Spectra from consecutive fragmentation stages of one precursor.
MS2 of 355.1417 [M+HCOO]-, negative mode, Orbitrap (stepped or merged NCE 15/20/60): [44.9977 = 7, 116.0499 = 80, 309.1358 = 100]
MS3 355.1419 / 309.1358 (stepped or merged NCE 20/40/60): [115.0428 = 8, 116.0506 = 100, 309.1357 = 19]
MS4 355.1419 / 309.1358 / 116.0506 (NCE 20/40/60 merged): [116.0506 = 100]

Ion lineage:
C18H19N4O4-, minus CH2O2 gives C17H17N4O2-, minus C9H11N3O2 gives C8H6N-
MolecularFormula: C17H18N4O2. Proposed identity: N-{1-[(oxolan-2-yl)methyl]-1H-pyrazol-4-yl}-1H-indole-5-carboxamide. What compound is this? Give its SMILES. O=C(Nc1cnn(CC2CCCO2)c1)c1ccc2[nH]ccc2c1.
